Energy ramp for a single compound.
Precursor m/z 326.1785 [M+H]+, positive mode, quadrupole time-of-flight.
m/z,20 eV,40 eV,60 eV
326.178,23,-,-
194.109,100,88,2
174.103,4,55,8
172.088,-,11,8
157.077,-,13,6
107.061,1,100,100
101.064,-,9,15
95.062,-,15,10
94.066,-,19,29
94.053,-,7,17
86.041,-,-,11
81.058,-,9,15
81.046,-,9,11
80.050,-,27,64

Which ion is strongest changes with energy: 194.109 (C10H13FN3+) at the low end, 107.061 (C6H7N2+) at the high end.
{"fragments": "194.109 C10H13FN3+; 174.103 C10H12N3+; 172.088 C10H10N3+; 157.077 C10H9N2+; 107.061 C6H7N2+; 101.064 C5H8FN+; 95.062 C5H7N2+; 94.066 C6H8N+", "formula": "C18H20FN5", "smiles": "N#Cc1ccc(CNCC2CC(F)CN2Cc2ncccn2)cc1"}
